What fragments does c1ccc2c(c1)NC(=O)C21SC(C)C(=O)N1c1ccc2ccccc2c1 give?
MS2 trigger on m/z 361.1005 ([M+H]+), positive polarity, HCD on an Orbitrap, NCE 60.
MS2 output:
MZ	128.0618	129.0697	143.0854	145.0394	153.0697	154.0648	155.0602	155.0854	162.0370	169.0884	170.0963	228.0806	230.0964	233.0835	245.1072	246.0912	255.0914	256.0743	256.0997	273.1022
relative abundance	12	8	4	7	26	6	5	16	6	4	51	8	5	10	39	6	13	7	22	100
